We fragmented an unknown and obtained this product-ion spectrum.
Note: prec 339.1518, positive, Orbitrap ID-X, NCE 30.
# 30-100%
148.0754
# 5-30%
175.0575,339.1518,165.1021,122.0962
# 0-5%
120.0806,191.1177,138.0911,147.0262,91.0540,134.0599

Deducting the [M+H]+ adduct from the precursor gives 339.1518 - 1.0073 = 338.1445 Da.
How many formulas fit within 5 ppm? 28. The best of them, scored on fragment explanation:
C10H20F2N8OS -1.1 ppm, 99%
C12H18N8O4 -1.7 ppm, 100%
C20H22N2OS -2.2 ppm, 100%
Equal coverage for C20H22N2OS and C12H18N8O4 in the MS/MS; the formula we report is C20H22N2OS (-2.2 ppm, RDBE 11).
Taking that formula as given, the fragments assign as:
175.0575 C11H11S+, loss of C9H12N2O
165.1021 C9H13N2O+, loss of C11H10S
148.0754 C9H10NO+, loss of C11H13NS
122.0962 C8H12N+, loss of C12H11NOS
Putative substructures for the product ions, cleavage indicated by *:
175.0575 *C(C)Cc1csc2ccccc12
165.1021 *NC(=O)c1cccc(N(C)C)c1
148.0754 *C(=O)c1cccc(N(C)C)c1
122.0962 *c1cccc(N(C)C)c1
Formula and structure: C20H22N2OS; CC(Cc1csc2ccccc12)NC(=O)c1cccc(N(C)C)c1
Stereochemistry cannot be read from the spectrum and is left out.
